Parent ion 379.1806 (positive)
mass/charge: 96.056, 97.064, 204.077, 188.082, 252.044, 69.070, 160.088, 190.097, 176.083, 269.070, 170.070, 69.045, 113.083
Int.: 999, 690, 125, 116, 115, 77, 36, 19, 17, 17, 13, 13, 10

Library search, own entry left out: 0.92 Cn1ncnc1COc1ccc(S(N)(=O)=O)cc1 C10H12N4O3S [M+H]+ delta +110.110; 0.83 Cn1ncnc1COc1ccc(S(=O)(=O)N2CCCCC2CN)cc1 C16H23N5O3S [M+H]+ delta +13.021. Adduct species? [M+H]+. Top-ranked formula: C18H26N4O3S. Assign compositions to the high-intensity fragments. 252.044 C10H10N3O3S+, 188.082 C10H10N3O+, 160.088 C9H10N3+, 96.056 C4H6N3+, 69.070 C5H9+. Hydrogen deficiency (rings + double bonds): 8. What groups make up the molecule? sulfonamide, benzene ring, long alkyl chain. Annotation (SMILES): Cn1ncnc1COc1ccc(S(=O)(=O)NC2CCCCCCC2)cc1. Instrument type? Bruker timsTOF Pro 2. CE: 40 eV. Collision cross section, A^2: 206.0.
